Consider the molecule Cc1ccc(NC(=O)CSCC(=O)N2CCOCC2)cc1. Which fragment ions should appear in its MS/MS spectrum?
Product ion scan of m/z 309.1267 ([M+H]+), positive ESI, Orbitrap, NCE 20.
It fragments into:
- MAJOR, >30%: 174.059 [C7H12NO2S+], 202.053 [C8H12NO3S+]
- MODERATE, 5-30%: 194.064 [C10H12NOS+], 222.059 [C11H12NO2S+], 309.127 [C15H21N2O3S+]
- MINOR, <5%: 88.076 [C4H10NO+], 100.076 [C5H10NO+], 291.117 [C15H19N2O2S+]
